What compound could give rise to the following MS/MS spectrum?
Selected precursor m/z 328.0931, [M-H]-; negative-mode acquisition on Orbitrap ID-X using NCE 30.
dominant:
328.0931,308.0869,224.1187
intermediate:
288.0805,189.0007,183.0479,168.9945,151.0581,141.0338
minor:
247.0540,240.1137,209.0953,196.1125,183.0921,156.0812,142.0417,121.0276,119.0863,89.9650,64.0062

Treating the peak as [M-H]- leaves a neutral of 328.0931 + 1.0073 = 329.1004 Da.
Formula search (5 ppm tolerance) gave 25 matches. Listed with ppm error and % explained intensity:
C9H18ClF2N7S +0.8 ppm, 94%
C17H16FN3OS +1.7 ppm, 88%
C14H17F2N3O2S -1.8 ppm, 100%
C15H21FNO2PS -3.3 ppm, 67%
Given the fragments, C14H17F2N3O2S is the most plausible formula (-1.8 ppm; RDBE 7).
Major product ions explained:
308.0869 C14H15FN3O2S-, loss of hydrogen fluoride (FH)
288.0805 C14H14N3O2S-, loss of F2H2
183.0479 C9H11O2S-, loss of C5H5F2N3
It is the C14H17F2N3O2S compound drawn as c1(C)cc(C)cc(C)c1S(=O)(=O)Nc1c(C(F)F)n[nH]c1C.
